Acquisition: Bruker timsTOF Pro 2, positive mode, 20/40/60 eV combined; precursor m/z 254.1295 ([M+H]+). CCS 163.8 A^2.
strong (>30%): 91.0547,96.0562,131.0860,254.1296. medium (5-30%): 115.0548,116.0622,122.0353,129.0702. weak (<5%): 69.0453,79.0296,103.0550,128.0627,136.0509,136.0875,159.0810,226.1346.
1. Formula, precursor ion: C15H16N3O+
2. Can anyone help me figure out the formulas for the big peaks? 136.0875 C7H10N3+, 131.0860 C10H11+, 129.0702 C10H9+, 122.0353 C5H4N3O+, 116.0622 C9H8+, 115.0548 C9H7+, 96.0562 C4H6N3+, 91.0547 C7H7+
3. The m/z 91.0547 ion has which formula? C7H7+
4. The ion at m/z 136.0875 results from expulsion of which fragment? C8H6O
5. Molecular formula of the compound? C15H15N3O
6. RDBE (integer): 10
7. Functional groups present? amide; benzene ring
8. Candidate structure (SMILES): C(C(=O)Nc1cnccn1)(c1ccccc1)C1CC1
